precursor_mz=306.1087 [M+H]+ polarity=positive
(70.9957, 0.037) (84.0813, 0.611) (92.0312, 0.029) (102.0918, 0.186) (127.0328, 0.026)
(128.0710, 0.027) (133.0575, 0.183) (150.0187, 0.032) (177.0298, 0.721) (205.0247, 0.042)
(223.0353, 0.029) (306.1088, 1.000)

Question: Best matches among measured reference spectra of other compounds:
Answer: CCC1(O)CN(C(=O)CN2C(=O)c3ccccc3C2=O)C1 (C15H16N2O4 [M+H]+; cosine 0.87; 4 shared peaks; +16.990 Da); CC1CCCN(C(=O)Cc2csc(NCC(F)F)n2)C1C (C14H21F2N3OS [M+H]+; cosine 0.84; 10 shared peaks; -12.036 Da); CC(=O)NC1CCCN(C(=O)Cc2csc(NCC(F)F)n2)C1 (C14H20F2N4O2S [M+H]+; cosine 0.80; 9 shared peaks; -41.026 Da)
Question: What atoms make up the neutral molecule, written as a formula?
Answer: C12H17F2N3O2S
Question: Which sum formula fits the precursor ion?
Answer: C12H18F2N3O2S+
Question: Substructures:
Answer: amide, alcohol, piperidine, thiazole
Question: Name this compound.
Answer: 2-{2-[(2,2-difluoroethyl)amino]-1,3-thiazol-4-yl}-1-(3-hydroxypiperidin-1-yl)ethan-1-one
Question: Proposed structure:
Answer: O=C(Cc1csc(NCC(F)F)n1)N1CCCC(O)C1
Question: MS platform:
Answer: Bruker timsTOF Pro 2
Question: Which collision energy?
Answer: stepped 20/40/60 eV
Question: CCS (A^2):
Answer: 168.9
